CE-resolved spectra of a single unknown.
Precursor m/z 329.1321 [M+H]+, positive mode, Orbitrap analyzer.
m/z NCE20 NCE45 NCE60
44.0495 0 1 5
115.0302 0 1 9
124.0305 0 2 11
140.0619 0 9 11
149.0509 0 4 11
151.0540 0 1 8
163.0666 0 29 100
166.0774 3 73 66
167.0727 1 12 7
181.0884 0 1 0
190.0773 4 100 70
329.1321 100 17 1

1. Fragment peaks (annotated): 190.0773 C10H9FN3+; 167.0727 C7H8FN4+; 166.0774 C8H9FN3+; 149.0509 C8H6FN2+; 140.0619 C6H7FN3+; 124.0305 C5H3FN3+
2. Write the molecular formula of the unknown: C16H14F2N6
3. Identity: 6-fluoro-4-[4-(5-fluoropyrimidin-2-yl)piperazin-1-yl]quinazoline
4. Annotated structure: Fc1cnc(N2CCN(c3ncnc4ccc(F)cc34)CC2)nc1
